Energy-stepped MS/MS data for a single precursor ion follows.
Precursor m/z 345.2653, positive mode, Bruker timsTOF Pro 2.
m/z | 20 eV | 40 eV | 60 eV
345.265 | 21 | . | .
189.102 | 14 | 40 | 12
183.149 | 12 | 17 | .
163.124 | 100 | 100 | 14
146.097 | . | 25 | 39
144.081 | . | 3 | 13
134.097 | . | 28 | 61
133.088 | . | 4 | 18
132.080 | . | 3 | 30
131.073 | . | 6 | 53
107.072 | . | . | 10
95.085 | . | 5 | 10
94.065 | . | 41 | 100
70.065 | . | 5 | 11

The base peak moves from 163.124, C10H15N2+, at the lowest energy to 94.065, C6H8N+, at the highest.
Adduct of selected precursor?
[M+H]+
Elemental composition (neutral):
C20H32N4O
Give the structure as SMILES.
C1CCN(C(=O)NC2CCC(CN(C)C)CC2)C1c1cccc(C)n1
Best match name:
N-{4-[(dimethylamino)methyl]cyclohexyl}-2-(6-methylpyridin-2-yl)pyrrolidine-1-carboxamide
